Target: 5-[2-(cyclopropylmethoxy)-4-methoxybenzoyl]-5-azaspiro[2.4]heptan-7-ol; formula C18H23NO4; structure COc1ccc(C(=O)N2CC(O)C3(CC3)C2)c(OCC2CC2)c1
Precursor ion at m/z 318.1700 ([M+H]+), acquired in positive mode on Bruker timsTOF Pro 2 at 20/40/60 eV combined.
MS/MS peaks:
dominant [over 30%]: 151.0400	264.1234	318.1703
intermediate [5 to 30%]: 95.0498	96.0814	163.0401	205.0870	246.1136
minor [up to 5%]: 77.0392	79.0549	94.0657	105.0339	108.0212	123.0447	133.0292	276.1235
